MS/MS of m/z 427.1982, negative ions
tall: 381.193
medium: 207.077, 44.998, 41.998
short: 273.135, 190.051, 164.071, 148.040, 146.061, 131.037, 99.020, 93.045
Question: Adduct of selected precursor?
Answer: [M+HCOO]-
Question: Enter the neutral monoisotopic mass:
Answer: 382.2005
Question: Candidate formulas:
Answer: C21H26N4O3 (-1.3 ppm), C20H30O7 (+2.2 ppm), C15H31ClN4O5 (+4.4 ppm); 31 CHNOPSFCl formulas within 5 ppm
Question: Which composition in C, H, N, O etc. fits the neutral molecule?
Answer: C21H26N4O3
Question: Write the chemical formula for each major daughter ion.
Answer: 381.193 C21H25N4O3-; 207.077 C10H11N2O3-; 41.998 CNO-
Question: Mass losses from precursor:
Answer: CH2O2 (formic acid from the adduct) to 381.193
Question: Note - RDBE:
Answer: 11
Question: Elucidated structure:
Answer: COc1cccc(C(=O)NCC(=O)NCC2CCN(c3ccncc3)CC2)c1
Question: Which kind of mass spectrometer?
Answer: Orbitrap ID-X
Question: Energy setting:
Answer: merged NCE 15/20/60
